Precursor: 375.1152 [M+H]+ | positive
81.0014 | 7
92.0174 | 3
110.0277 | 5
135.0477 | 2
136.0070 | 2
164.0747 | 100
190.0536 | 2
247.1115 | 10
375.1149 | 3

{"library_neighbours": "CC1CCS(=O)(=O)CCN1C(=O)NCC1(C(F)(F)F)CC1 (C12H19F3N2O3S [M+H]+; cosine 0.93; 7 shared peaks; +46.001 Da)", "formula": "C16H23ClN2O4S", "fragments": "247.1115 C10H19N2O3S+; 164.0747 C6H14NO2S+; 81.0014 CH5O2S+", "smiles": "C1CN(C(=O)NCC(C)Oc2ccc(Cl)cc2)C(C)CCS1(=O)=O", "instrument": "Bruker timsTOF Pro 2", "collision_energy": "stepped 20/40/60 eV", "ccs": "186.8"}
